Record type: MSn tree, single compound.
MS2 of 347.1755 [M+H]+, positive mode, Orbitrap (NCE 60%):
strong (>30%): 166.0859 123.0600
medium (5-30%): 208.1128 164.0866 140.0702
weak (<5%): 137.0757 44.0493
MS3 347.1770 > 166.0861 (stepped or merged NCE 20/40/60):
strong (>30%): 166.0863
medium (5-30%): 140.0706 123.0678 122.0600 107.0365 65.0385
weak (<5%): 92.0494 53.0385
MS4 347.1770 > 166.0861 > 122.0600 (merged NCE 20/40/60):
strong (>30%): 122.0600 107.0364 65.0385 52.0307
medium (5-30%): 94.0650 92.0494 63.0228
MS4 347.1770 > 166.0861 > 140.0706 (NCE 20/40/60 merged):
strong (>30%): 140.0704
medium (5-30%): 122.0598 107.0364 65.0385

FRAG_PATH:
C19H24FN2O3+ -(C10H12FNO)-> C9H12NO2+ -(C2H4O)-> C7H8NO+
C19H24FN2O3+ -(C10H12FNO)-> C9H12NO2+ -(C2H2)-> C7H10NO2+
Suggest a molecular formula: C19H23FN2O3
Putative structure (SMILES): COc1cc(C)n(CCNC(=O)CCc2ccc(F)c(C)c2)c(=O)c1
